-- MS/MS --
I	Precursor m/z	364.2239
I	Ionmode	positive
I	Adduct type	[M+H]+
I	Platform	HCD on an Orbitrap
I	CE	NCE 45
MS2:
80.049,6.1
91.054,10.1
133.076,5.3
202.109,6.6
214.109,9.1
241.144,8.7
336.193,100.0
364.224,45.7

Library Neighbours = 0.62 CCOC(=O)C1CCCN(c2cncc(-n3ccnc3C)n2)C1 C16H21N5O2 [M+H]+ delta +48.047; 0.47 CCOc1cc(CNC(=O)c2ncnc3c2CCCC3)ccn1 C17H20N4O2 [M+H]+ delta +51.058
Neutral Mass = 363.2171
Candidate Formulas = C20H25N7 (-1.4 ppm), C17H34NO5P (-2.3 ppm), C17H31F2N3OS (+2.8 ppm), C14H30ClN7O2 (+4.6 ppm); 13 CHNOPSFCl formulas within 5 ppm
Formula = C20H25N7
Neutral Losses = C2H4 (ethylene) to 336.193
Smiles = C1CN(Cc2ccncc2)CCCN1c1ccc2nnc(C3CCC3)n2n1
